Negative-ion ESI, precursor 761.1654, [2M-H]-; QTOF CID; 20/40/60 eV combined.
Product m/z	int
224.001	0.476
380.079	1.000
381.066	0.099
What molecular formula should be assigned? C15H18F3NO5S
